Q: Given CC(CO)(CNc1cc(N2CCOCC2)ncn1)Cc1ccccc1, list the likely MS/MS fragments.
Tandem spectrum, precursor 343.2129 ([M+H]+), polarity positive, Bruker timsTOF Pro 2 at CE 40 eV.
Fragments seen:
91.0549 = 251
105.0708 = 57
117.0706 = 145
130.0785 = 46
137.0792 = 67
143.0862 = 35
145.1021 = 259
149.0832 = 24
180.1018 = 144
181.1093 = 999
193.1096 = 373
205.1091 = 67
219.1253 = 293
221.1408 = 25
233.1404 = 50
235.1560 = 45
325.2031 = 375
343.2133 = 899
